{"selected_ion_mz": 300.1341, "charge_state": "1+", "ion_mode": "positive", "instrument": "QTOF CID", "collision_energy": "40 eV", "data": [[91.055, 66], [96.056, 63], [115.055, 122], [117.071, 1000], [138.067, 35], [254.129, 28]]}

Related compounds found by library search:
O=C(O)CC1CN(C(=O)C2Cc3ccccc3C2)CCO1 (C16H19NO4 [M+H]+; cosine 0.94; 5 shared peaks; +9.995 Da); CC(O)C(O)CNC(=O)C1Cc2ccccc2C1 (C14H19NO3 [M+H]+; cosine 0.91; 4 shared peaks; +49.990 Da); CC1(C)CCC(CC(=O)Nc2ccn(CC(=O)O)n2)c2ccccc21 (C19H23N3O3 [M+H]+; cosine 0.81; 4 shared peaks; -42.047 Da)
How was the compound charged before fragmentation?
[M+H]+
What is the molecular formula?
C16H17N3O3
Fragment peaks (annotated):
117.071 C9H9+, 115.055 C9H7+, 91.055 C7H7+
Which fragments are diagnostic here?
91.055 = benzyl/tropylium
Which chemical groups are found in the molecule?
carboxylic acid, amide, benzene ring, pyrazole
What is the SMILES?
O=C(O)Cn1cc(NC(=O)CC2CCc3ccccc32)cn1
Record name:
2-{4-[2-(2,3-dihydro-1H-inden-1-yl)acetamido]-1H-pyrazol-1-yl}acetic acid
